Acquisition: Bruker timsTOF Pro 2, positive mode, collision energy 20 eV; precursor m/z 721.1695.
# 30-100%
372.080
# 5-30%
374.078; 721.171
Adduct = [2M+Na]+
Formula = C16H16FN3O3S
